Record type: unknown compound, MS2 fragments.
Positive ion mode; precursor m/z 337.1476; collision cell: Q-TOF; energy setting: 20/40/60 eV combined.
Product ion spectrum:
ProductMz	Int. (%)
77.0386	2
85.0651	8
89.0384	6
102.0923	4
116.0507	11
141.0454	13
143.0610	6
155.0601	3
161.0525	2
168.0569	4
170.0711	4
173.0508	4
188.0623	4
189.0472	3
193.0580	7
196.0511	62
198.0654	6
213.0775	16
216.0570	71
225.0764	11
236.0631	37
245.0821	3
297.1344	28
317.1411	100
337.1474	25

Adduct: [M+H]+. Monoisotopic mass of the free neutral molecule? 336.1398. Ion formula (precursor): C16H19F2N4O2+. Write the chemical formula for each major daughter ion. 317.1411 C16H18FN4O2+; 297.1344 C16H17N4O2+; 236.0631 C11H8F2N3O+; 216.0570 C11H7FN3O+; 213.0775 C11H9N4O+. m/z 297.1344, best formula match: C16H17N4O2+. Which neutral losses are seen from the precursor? FH (hydrogen fluoride) to 317.1411. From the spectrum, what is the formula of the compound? C16H18F2N4O2. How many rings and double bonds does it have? 9. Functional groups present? urea; benzene ring; pyrazole. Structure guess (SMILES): CCOC1CN(C(=O)Nc2cnn(-c3ccccc3)c2C(F)F)C1.
